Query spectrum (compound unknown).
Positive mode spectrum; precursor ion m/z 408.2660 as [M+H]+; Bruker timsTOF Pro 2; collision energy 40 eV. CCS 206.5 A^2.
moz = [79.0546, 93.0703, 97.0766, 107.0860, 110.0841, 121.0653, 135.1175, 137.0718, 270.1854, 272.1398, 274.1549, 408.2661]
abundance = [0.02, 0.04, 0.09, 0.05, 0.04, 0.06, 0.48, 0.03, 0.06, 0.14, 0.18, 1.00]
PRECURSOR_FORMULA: C25H34N3O2+
Based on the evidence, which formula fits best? C25H33N3O2
Please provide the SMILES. COc1cccc(CN(C(=O)Cn2cc(C)nc2C)C23CC4CC(CC(C4)C2)C3)c1
